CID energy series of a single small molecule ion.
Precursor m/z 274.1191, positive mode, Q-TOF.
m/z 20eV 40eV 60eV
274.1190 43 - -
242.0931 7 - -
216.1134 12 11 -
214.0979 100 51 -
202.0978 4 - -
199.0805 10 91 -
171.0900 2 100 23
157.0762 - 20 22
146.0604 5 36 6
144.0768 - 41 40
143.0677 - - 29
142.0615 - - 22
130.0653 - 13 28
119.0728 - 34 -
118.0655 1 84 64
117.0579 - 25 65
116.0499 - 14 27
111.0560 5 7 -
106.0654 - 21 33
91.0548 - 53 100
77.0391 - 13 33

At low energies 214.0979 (C12H12N3O+) dominates the spectrum; 91.0548 (C7H7+) does so at high energies.
Adduct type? [M+H]+
Write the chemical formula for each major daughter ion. 216.1134 C12H14N3O+, 214.0979 C12H12N3O+, 157.0762 C10H9N2+, 146.0604 C9H8NO+, 130.0653 C9H8N+, 119.0728 C8H9N+, 118.0655 C8H8N+, 117.0579 C8H7N+
Chemical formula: C14H15N3O3
Enter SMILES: COCC(=O)Nc1ccc(Oc2ncccn2)cc1C
Compound: 2-methoxy-N-[2-methyl-4-(pyrimidin-2-yloxy)phenyl]acetamide
